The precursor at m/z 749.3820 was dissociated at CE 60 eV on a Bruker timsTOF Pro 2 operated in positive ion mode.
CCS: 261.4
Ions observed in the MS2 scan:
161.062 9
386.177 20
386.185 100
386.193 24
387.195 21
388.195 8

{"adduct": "[2M+Na]+", "formula": "C19H26FN3O3"}
